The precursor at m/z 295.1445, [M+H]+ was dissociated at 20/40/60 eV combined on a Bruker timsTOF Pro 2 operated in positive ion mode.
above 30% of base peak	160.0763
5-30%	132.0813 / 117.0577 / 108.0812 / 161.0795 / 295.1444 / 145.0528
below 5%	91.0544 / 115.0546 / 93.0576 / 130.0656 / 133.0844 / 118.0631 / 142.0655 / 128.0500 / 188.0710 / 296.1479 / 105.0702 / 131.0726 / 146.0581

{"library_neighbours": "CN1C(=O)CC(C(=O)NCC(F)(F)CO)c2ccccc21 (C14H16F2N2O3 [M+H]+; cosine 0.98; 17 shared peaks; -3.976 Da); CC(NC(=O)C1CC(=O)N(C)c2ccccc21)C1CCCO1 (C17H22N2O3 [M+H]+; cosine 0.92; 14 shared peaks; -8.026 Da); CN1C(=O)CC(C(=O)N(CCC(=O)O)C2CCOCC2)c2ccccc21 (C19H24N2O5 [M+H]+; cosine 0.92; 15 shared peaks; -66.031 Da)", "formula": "C18H18N2O2", "diagnostic_ions": "91.0544 = benzyl/tropylium", "smiles": "CN(C(=O)C1CC(=O)N(C)c2ccccc21)c1ccccc1"}
